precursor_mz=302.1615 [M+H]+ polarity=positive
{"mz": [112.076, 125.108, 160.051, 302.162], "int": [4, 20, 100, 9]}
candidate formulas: C15H19N5O2 (+1.2 ppm), C9H25Cl2N7 (-2.1 ppm), C11H25ClFN3O3 (-8.7 ppm), C13H18F3N5 (+9.3 ppm); 22 CHNOPSFCl formulas within 10 ppm
formula: C15H19N5O2
precursor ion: C15H20N5O2+
fragments: 160.051 C8H6N3O+; 125.108 C7H13N2+; 112.076 C6H10NO+
smiles: Cc1ccn2ncc(C(=O)N(C)CCN3CCCC3=O)c2n1
instrument: Bruker timsTOF Pro 2
collision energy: 20 eV
ccs: 164.4
